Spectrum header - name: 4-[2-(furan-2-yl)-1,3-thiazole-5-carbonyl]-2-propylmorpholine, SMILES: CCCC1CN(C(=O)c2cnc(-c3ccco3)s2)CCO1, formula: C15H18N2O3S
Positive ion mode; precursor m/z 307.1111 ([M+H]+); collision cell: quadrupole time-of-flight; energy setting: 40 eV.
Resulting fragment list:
mass:70.0289, relInt:5 | mass:94.0288, relInt:7
mass:110.9902, relInt:22 | mass:122.0063, relInt:6
mass:124.0220, relInt:18 | mass:128.1072, relInt:5
mass:150.0014, relInt:35 | mass:152.0169, relInt:18
mass:177.9964, relInt:17 | mass:180.0121, relInt:15
mass:279.1170, relInt:32 | mass:307.1119, relInt:100
